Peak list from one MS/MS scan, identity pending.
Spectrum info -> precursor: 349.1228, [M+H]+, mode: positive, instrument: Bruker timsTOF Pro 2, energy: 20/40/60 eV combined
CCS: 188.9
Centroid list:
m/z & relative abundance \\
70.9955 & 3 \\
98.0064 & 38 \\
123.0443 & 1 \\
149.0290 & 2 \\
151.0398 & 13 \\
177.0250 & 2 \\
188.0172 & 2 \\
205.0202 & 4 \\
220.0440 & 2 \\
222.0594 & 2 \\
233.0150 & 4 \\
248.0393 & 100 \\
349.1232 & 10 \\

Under [M+H]+, neutral M equals 349.1228 - 1.0073 = 348.1155 Da.
Formula: C17H20N2O4S, +3.3 ppm, RDBE 9 (one of 93 candidates at 10 ppm).
With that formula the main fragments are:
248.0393 C12H10NO3S+, loss of C5H11NO
205.0202 C10H7NO2S+, loss of C7H14NO2
151.0398 C8H7O3+, loss of C9H14N2OS
98.0064 C4H4NS+, loss of C13H17NO4
Record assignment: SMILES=COc1cc(C(=O)NCC2CCCO2)ccc1OCc1cscn1; formula=C17H20N2O4S
